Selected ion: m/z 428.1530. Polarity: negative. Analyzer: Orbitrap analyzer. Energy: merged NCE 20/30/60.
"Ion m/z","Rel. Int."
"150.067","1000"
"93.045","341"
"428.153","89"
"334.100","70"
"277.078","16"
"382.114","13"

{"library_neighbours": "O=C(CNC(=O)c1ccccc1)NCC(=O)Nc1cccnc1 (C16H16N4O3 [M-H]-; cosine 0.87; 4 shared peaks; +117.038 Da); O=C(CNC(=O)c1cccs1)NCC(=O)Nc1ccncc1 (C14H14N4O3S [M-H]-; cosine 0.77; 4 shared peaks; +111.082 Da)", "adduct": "[M-H]-", "formula": "C24H20FN5O2", "fragments": "334.100 C19H13FN3O2-, 150.067 C7H8N3O-, 93.045 C5H5N2-", "rdbe": "17", "smiles": "O=C(Cc1cn(-c2ccccc2)nc1-c1ccc(F)cc1)NCC(=O)Nc1cccnc1", "name": "2-[3-(4-fluorophenyl)-1-phenyl-1H-pyrazol-4-yl]-N-{[(pyridin-3-yl)carbamoyl]methyl}acetamide"}
